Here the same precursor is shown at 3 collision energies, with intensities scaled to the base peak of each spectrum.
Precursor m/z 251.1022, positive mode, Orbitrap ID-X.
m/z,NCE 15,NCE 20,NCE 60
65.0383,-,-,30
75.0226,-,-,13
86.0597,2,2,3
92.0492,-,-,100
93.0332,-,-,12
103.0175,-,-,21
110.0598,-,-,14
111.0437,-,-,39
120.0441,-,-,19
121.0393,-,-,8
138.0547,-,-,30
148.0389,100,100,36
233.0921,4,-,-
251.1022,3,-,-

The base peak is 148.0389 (C8H6NO2+) when the collision energy is low and 92.0492 (C6H6N+) when it is high.
1. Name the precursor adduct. [M+H]+
2. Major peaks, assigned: 148.0389 C8H6NO2+, 120.0441 C7H6NO+, 103.0175 C7H3O+, 92.0492 C6H6N+, 75.0226 C6H3+
3. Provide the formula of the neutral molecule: C12H14N2O4
4. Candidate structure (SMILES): NC(=O)c1cccc(C(=O)NCCCC(=O)O)c1
